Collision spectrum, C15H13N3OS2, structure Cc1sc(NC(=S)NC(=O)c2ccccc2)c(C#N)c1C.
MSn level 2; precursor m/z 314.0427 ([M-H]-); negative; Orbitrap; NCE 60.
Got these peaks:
{"ions": [[41.9980,77,"CNO-"],[57.9750,11,"CNS-"],[120.0447,34,"C7H6NO-"],[124.0219,100,"C6H6NS-"],[137.0059,5],[150.0248,4,"C7H6N2S-"],[151.0327,3,"C7H7N2S-"],[176.0278,11]]}
